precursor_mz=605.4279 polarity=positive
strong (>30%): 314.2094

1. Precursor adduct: [2M+Na]+
2. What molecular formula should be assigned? C18H29NO2
3. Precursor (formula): C36H58N2NaO4+
4. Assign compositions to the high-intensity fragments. 314.2094 C18H29NNaO2+
5. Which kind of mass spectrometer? Bruker timsTOF Pro 2
6. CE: 20 eV
7. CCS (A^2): 246.3
